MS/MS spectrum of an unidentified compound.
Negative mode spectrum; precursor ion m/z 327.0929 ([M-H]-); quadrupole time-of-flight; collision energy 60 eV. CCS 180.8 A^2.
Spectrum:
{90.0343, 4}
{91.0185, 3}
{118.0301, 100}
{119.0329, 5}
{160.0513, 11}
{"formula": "C16H16N4O2S", "groups": "amide; benzene ring; thiophene", "name": "N-[1-(thiophen-2-yl)ethyl]-2-[2-(4H-1,2,4-triazol-3-yl)phenoxy]acetamide", "smiles": "CC(NC(=O)COc1ccccc1-c1nnc[nH]1)c1cccs1"}
